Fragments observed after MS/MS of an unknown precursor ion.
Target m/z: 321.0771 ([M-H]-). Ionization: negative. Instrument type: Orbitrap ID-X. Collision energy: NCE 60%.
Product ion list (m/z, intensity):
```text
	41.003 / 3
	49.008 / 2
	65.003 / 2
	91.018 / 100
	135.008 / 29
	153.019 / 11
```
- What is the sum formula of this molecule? C19H14O5
- Annotation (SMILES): O=C(COC(=O)c1ccc(O)cc1O)c1ccc2ccccc2c1
- Best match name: 2-(2-naphthyl)-2-oxoethyl 2,4-dihydroxybenzoate
